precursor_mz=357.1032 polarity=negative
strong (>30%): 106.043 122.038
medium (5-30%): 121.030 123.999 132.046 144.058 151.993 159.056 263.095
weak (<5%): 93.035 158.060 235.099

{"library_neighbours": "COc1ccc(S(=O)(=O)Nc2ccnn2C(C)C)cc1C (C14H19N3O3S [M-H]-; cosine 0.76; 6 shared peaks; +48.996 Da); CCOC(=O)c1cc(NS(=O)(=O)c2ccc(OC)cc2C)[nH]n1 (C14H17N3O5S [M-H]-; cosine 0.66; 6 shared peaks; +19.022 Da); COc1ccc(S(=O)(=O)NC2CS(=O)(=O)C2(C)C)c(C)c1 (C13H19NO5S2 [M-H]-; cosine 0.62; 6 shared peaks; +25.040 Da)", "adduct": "[M-H]-", "candidate_formulas": "C17H18N4O3S (+1.4 ppm), C14H22ClF3N2OS (+3.2 ppm), C12H18F4N4O2S (+5.1 ppm), C7H19ClF4N8S (+7.5 ppm); 104 CHNOPSFCl formulas within 10 ppm", "formula": "C17H18N4O3S", "fragments": "144.058 C8H6N3-", "smiles": "COc1ccc(S(=O)(=O)Nc2cc(-c3ccncc3)nn2C)c(C)c1", "instrument": "Bruker timsTOF Pro 2", "collision_energy": "60 eV", "ccs": "186.5"}
